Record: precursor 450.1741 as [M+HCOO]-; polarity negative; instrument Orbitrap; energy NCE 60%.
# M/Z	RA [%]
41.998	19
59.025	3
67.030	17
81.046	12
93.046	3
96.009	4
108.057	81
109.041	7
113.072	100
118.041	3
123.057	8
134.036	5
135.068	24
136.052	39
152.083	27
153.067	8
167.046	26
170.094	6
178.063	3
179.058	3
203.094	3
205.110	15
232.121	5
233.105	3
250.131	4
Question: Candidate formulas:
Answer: C17H23N7O5 (-0.4 ppm), C17H29ClFN5OS (-1.6 ppm), C18H27N7S2 (-2.6 ppm), C14H24FN7O6 (-3.2 ppm); 52 CHNOPSFCl formulas within 5 ppm
Question: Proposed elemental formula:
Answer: C17H23N7O5
Question: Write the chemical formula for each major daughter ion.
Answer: 167.046 C7H7N2O3-; 152.083 C7H10N3O-; 136.052 C6H6N3O-; 135.068 C6H7N4-; 113.072 C5H9N2O-; 108.057 C5H6N3-; 67.030 C3H3N2-; 41.998 CNO-
Question: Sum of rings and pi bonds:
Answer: 10
Question: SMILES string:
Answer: CN1C(=O)CC(C(=O)NC(Cc2cnc[nH]2)C(=O)N2CCCC2C(N)=O)NC1=O
Question: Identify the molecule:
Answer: Taltirelin
